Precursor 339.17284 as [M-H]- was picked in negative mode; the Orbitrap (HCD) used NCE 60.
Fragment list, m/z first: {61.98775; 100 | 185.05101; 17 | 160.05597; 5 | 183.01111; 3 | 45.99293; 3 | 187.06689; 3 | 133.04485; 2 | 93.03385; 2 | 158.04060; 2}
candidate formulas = C17H31ClF2S (-0.6 ppm), C13H30ClN4O2P (+1.8 ppm), C18H21FN6 (-3.1 ppm), C12H26ClFN6O2 (+3.3 ppm), C20H24N2O3 (+4.2 ppm); 21 CHNOPSFCl formulas within 5 ppm
formula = C18H21FN6
precursor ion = C18H20FN6-
fragments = 187.06689 C11H8FN2-; 185.05101 C11H6FN2-; 160.05597 C10H7FN-
smiles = c12nc[nH]c1CCN(Cc1nn(CC)nc1C)C2c1ccc(F)cc1
